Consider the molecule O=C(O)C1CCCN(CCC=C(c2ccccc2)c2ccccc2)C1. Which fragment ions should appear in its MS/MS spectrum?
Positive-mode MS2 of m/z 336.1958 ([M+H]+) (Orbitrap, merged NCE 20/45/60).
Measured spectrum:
129.070 -> 1000 C10H9+ / 91.054 -> 601 C7H7+
336.197 -> 588 C22H26NO2+ / 128.062 -> 178 C10H8+
207.117 -> 62 C16H15+ / 145.065 -> 35
168.102 -> 31 / 142.086 -> 29 C7H12NO2+
181.101 -> 21 C14H13+ / 103.054 -> 20 C8H7+
